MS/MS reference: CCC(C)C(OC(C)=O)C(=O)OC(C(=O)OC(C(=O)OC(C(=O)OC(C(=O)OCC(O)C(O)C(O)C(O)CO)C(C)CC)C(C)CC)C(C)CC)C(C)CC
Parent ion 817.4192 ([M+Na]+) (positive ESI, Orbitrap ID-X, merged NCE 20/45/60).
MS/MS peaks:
{155.0677, 50}
{187.0581, 29}
{197.0785, 97}
{251.1255, 72}
{301.1268, 47}
{311.1469, 999}
{365.1932, 145}
{415.1939, 109}
{425.2148, 885}
{529.2599, 47}
{539.2815, 215}
{817.4190, 712}
